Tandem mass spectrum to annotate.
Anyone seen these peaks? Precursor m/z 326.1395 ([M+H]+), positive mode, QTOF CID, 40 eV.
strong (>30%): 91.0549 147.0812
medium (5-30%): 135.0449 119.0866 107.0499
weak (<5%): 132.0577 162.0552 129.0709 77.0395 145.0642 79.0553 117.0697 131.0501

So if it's [M+H]+, the molecule itself is 326.1395 - 1.0073 = 325.1322 Da.
The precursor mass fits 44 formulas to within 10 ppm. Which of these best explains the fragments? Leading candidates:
C19H19NO4 +2.5 ppm, 99%
C9H18ClF2N9 -6.0 ppm, 100%
C12H16FN7O3 +7.3 ppm, 100%
Rather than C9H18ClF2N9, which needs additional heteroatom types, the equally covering C19H19NO4 is selected (+2.5 ppm, RDBE 11).
Diagnostic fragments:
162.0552 C9H8NO2+, loss of C10H12O2
147.0812 C10H11O+, loss of C9H9NO3
135.0449 C8H7O2+, loss of C11H13NO2
132.0577 C9H8O+, loss of C10H12NO3
119.0866 C9H11+, loss of C10H9NO4
107.0499 C7H7O+, loss of C12H13NO3
91.0549 C7H7+, loss of C12H13NO4; benzyl/tropylium
So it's CC(NC(=O)Cc1cccc(C(=O)O)c1)C1COc2ccccc21, which fits C19H19NO4.
